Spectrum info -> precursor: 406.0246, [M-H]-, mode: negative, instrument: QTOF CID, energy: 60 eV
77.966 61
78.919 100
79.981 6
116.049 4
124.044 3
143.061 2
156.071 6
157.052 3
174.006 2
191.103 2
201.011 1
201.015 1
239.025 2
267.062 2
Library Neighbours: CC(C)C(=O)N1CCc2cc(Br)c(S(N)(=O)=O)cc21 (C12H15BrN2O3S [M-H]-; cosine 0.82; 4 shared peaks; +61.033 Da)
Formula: C14H19BrFN3O3S
Fragments: 79.981 H2NO2S-, 78.919 Br-, 77.966 NO2S-
Groups: amide, aniline nitrogen, sulfonamide, benzene ring, piperidine, aryl fluoride, aryl bromide
Smiles: NC(=O)CCC1CCCN(c2c(F)cc(S(N)(=O)=O)cc2Br)C1
Name: 3-[1-(2-bromo-6-fluoro-4-sulfamoylphenyl)piperidin-3-yl]propanamide
